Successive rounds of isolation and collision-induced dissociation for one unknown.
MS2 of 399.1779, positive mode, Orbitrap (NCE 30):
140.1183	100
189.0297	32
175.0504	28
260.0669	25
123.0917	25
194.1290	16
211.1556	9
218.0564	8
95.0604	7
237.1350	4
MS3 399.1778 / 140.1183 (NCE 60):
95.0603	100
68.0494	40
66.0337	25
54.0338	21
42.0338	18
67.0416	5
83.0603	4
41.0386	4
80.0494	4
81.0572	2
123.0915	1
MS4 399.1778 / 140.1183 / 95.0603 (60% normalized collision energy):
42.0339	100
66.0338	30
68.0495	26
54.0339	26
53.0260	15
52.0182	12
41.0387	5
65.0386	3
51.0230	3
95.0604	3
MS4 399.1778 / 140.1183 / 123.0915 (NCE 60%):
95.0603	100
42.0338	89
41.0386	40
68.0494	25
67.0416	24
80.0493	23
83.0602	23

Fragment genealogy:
C19H23N6O4+, minus C12H9N3O4 gives C7H14N3+, minus C2H7N gives C5H7N2+
C19H23N6O4+, minus C12H9N3O4 gives C7H14N3+, minus H3N gives C7H11N2+
Precursor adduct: [M+H]+
Neutral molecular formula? C19H22N6O4
Assigned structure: Cc1[nH]ncc1CCCNC(=O)CCNC(=O)c1cc2cccc([N+](=O)[O-])c2[nH]1
